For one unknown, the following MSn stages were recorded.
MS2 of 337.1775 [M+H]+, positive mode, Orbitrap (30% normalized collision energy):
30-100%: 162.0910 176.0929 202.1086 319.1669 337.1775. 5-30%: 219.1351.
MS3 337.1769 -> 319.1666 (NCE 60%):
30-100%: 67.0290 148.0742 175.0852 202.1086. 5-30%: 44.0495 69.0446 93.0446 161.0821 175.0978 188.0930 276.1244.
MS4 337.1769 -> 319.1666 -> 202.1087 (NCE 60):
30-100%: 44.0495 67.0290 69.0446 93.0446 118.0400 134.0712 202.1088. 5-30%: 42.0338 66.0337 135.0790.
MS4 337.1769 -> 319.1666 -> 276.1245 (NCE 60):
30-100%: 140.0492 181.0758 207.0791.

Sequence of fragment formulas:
C18H21N6O+ -(H2O)-> C18H19N6+ -(C8H7N)-> C10H12N5+
C18H21N6O+ -(H2O)-> C18H19N6+ -(C2H5N)-> C16H14N5+
FORMULA	C18H20N6O
SMILES	Cc1nc(NCCNC(=O)Cc2ccccc2)cc(-n2cccn2)n1
